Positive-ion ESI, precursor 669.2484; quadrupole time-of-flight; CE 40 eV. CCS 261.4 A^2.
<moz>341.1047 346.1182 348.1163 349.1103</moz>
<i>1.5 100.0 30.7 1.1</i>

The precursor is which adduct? [2M+Na]+. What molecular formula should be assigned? C17H22ClNO3. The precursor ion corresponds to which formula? C34H44Cl2N2NaO6+.
